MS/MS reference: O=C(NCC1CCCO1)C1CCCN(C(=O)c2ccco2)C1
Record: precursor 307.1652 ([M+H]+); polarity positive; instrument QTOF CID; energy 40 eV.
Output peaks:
84.081|0.03 "C5H10N+"
85.065|0.03 "C5H9O+"
94.066|0.18 "C6H8N+"
95.013|1.00 "C5H3O2+"
112.076|0.02 "C6H10NO+"
138.055|0.05 "C7H8NO2+"
178.087|0.17 "C10H12NO2+"
205.098|0.03 "C11H13N2O2+"
206.082|0.05 "C11H12NO3+"
CCS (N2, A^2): 172.3
